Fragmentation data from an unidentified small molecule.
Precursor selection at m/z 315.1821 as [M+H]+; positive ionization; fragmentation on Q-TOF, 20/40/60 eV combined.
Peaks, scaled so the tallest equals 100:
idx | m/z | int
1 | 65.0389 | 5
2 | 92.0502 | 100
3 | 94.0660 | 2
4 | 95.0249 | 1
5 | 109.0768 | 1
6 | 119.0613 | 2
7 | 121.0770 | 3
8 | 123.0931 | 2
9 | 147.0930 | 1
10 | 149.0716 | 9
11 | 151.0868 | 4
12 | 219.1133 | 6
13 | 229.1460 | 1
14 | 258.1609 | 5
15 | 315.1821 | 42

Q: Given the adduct [M+H]+, what is the neutral mass? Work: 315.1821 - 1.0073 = 314.1748 Da.
Neutral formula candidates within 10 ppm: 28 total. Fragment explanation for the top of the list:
C17H22N4O2 +1.7 ppm, 100%
C14H23FN4O3 -1.9 ppm, 95%
C15H27N2O3P -3.5 ppm, 96%
C12H23ClN8 +4.5 ppm, 100%
C10H19FN10O +6.7 ppm, 100%
Coverage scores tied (C17H22N4O2, C12H23ClN8); formula set to C17H22N4O2 (+1.7 ppm, RDBE 9).
Assign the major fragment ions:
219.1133 C12H15N2O2+, loss of C5H8N2
151.0868 C8H11N2O+, loss of C9H12N2O
149.0716 C8H9N2O+, loss of C9H14N2O
92.0502 C6H6N+, loss of C11H17N3O2
65.0389 C5H5+, loss of C12H18N4O2
Bond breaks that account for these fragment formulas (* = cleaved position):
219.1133 *C1OCCC1C(=O)N(C)Cc1cccnc1
151.0868 *C(=O)N(C)Cc1cccnc1
149.0716 *C(=O)N(C)Cc1cccnc1
92.0502 *Cc1cccnc1
Answer: (2R,3R)-2-(1-ethyl-1H-pyrazol-5-yl)-N-methyl-N-[(pyridin-3-yl)methyl]oxolane-3-carboxamide; C17H22N4O2; N(C)(Cc1cccnc1)C(=O)C1CCOC1c1ccnn1CC
Note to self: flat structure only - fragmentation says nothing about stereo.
